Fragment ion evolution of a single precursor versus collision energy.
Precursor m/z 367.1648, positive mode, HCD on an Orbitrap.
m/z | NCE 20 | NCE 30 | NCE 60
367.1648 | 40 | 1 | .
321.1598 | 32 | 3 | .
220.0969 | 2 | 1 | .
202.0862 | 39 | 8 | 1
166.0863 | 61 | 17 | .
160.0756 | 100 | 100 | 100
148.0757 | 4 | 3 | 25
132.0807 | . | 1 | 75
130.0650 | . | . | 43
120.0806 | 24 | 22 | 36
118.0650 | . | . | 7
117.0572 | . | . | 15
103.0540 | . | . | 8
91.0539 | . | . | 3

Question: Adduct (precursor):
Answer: [M+H]+
Question: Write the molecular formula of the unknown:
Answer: C21H22N2O4
Question: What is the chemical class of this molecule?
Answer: Carboxylic acids and derivatives / Amino acids, peptides, and analogues
Question: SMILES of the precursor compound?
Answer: C(Cn1ccc2cccc(OC)c21)C(=O)NC(Cc1ccccc1)C(=O)O
Question: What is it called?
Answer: EiM08-13459
